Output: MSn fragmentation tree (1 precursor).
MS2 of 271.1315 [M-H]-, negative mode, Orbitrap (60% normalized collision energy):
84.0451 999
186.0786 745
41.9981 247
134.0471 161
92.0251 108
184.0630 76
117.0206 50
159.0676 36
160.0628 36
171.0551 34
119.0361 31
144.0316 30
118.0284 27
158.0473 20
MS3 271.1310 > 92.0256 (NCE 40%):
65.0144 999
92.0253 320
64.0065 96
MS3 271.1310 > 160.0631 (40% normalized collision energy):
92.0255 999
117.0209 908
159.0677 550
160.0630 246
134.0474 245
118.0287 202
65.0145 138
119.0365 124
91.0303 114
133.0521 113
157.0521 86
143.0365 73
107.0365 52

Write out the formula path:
C13H15N6O- -(C6H9NO)-> C7H6N5-
- What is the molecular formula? C13H16N6O
- Candidate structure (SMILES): O=C1CCCN1C1CCN(c2ncnc3nc[nH]c23)C1
